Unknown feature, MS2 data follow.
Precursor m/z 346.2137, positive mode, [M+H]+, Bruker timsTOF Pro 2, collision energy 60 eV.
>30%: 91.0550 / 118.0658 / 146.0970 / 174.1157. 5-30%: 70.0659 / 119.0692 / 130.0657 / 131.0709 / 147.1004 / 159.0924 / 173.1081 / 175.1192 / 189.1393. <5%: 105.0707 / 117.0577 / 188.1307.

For [M+H]+ the neutral molecule weighs 346.2137 - 1.0073 = 345.2064.
Only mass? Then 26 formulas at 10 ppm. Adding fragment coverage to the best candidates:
C19H27N3O3 +3.4 ppm, 89%
C17H24FN7 -3.8 ppm, 83%
C13H28N7O2P +6.4 ppm, 79%
C12H24FN9O2 +7.9 ppm, 79%
With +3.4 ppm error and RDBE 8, C19H27N3O3 fits the fragments better than the alternatives.
What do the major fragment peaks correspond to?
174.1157 C11H14N2+, loss of C8H14NO3
173.1081 C11H13N2+, loss of C8H15NO3
159.0924 C10H11N2+, loss of C9H17NO3
146.0970 C10H12N+, loss of C9H16N2O3
118.0658 C8H8N+, loss of C11H20N2O3
91.0550 C7H7+, loss of C12H21N3O3
70.0659 C4H8N+, loss of C15H20N2O3; pyrrolinium (proline/pyrrolidine immonium)
Substructures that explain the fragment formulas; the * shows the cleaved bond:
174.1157 *N1CCN(c2cccc(C)c2)CC1
173.1081 *N1CCN(c2cccc(C)c2)CC1
159.0924 *c1cccc(N2CCN(*)CC2)c1
91.0550 *c1cccc(C)c1
Compound: C1CCN(C(=O)CCN2CCN(c3cccc(C)c3)CC2)C1C(=O)O; Formula: C19H27N3O3
